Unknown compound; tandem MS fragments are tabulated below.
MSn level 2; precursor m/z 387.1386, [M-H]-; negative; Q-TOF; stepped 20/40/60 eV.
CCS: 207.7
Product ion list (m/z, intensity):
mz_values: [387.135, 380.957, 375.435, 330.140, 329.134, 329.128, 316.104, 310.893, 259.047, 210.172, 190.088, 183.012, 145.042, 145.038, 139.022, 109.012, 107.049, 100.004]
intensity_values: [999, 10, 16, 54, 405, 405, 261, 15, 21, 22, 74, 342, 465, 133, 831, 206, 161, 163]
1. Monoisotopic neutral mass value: 388.1457
2. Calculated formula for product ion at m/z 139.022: C7H7OS-
3. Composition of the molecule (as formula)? C20H24N2O4S
4. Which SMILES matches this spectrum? CCC(NC(=O)c1cc2c(s1)CCOC2)c1ccccc1OCC(=O)NC
